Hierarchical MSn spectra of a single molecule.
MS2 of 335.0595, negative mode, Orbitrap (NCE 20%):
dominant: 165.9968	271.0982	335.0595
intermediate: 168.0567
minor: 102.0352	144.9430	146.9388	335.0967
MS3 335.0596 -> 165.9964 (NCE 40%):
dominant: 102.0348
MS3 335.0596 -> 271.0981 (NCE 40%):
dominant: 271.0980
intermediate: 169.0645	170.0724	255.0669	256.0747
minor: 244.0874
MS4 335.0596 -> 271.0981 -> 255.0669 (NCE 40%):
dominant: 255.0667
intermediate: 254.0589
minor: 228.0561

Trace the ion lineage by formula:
C17H11N4O2S- -(C10H7N3)-> C7H4NO2S-
Q: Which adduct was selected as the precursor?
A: [M-H]-
Q: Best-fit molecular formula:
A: C17H12N4O2S
Q: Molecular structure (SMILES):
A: c1(C)ccc(NS(=O)(=O)c2cccc(C#N)c2)c2[nH]cc(C#N)c12
